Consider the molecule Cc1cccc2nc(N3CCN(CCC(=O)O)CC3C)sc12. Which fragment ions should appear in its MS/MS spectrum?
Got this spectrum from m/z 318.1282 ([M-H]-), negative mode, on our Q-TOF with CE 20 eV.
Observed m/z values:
Tall (over 30%)	318.129 [C16H20N3O2S-] 177.050 [C9H9N2S-] 246.107 [C13H16N3S-]
Short (up to 5%)	148.024 [C8H6NS-] 71.014 [C3H3O2-] 274.138 [C15H20N3S-]
